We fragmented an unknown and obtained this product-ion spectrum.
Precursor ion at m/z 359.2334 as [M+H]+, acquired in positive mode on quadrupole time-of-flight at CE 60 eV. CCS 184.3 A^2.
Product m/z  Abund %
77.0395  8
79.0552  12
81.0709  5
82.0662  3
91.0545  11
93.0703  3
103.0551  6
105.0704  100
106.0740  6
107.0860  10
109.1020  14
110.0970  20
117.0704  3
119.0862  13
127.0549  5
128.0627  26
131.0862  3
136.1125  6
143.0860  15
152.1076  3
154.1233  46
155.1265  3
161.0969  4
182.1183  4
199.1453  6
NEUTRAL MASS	358.2256
PRECURSOR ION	C21H31N2O3+
FORMULA	C21H30N2O3
RDBE	8
SMILES	Cc1ccc(CCCC(=O)N2CCC(C3CCC(C(N)=O)O3)CC2)cc1
